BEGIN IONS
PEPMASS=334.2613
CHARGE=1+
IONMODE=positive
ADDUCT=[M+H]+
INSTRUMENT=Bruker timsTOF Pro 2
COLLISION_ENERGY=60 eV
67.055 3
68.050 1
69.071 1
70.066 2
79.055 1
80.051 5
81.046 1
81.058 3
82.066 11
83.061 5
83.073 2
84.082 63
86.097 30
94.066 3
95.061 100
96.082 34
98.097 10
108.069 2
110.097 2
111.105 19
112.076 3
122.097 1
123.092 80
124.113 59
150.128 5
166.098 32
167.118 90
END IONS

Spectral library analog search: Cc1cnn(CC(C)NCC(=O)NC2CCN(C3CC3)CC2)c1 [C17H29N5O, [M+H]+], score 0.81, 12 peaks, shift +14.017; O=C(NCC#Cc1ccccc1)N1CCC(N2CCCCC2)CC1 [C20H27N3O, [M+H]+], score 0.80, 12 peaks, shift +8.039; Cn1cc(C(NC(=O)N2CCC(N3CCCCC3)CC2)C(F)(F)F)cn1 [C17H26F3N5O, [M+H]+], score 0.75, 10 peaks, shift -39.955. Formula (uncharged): C18H31N5O. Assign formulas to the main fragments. 167.118 C9H15N2O+; 124.113 C8H14N+; 123.092 C7H11N2+; 95.061 C5H7N2+; 84.082 C5H10N+. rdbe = 6. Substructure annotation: tertiary amine, urea, piperidine, pyrazole. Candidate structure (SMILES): CC(Cc1cnn(C)c1)NC(=O)N1CCC(N2CCCCC2)CC1.
